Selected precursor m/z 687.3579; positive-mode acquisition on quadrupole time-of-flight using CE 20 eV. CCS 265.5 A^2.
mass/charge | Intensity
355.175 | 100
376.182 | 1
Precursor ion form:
[2M+Na]+
Assigned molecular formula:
C17H24N4O3
